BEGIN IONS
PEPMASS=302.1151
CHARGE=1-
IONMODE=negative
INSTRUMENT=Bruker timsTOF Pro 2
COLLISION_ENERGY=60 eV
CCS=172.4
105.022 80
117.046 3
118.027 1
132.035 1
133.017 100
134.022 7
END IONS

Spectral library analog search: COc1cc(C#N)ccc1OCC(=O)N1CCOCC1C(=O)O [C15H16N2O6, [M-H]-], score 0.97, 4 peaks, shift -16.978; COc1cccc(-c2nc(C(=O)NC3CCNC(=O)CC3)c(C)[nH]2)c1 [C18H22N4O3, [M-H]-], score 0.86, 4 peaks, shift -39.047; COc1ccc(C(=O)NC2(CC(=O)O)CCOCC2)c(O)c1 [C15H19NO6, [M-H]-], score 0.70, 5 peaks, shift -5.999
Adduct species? [M-H]-
What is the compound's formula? C15H17N3O4
Canonical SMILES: C(#N)c1ccc(OCC(=O)NC2CC(=O)N(C)C2)c(OC)c1
Proposed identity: 2-(4-cyano-2-methoxyphenoxy)-N-(1-methyl-5-oxopyrrolidin-3-yl)acetamide
